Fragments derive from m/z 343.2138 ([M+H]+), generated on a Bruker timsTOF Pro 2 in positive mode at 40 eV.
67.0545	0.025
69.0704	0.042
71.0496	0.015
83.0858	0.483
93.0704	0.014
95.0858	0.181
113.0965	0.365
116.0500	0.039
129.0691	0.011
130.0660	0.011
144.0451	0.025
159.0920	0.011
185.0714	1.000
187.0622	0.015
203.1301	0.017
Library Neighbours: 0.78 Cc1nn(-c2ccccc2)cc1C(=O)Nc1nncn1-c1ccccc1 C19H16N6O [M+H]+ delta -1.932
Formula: C19H26N4O2
Precursor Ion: C19H27N4O2+
Rdbe: 9
Groups: amide, nitrile, pyridine, piperidine
Smiles: CC(C)C1CCOC1C(=O)N1CCC(Nc2ccc(C#N)cn2)CC1
